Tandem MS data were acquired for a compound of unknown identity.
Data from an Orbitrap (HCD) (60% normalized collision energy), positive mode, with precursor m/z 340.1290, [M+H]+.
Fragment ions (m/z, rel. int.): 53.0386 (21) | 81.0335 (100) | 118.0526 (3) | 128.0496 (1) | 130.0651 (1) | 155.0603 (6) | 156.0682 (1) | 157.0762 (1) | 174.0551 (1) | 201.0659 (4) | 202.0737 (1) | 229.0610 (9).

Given [M+H]+, one obtains M = 340.1290 - 1.0073 = 339.1217 Da.
31 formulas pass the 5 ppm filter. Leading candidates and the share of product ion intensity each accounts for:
C18H17N3O4 -0.5 ppm, 100%
C13H18ClN7O2 +2.0 ppm, 100%
C12H18N7O3P +2.5 ppm, 100%
Candidate C18H17N3O4 preferred (-0.5 ppm, RDBE 12); candidates such as C13H18ClN7O2 achieve the same coverage only with more heteroatom kinds.
Fragments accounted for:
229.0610 C12H9N2O3+, loss of C6H9NO
201.0659 C11H9N2O2+, loss of C7H9NO2
155.0603 C10H7N2+, loss of C8H11NO4
81.0335 C5H5O+, loss of C13H13N3O3
53.0386 C4H5+, loss of C14H13N3O4
Cleavage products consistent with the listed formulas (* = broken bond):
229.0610 *C(=O)c1ccc(-n2ncc(C(=O)O)c2C)cc1
201.0659 *c1ccc(-n2ncc(C(=O)O)c2C)cc1
155.0603 *c1ccc(-n2ncc(*)c2C)cc1
81.0335 *Cc1ccoc1
It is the C18H17N3O4 compound drawn as Cc1c(C(=O)O)cnn1-c1ccc(C(=O)N(C)Cc2ccoc2)cc1.
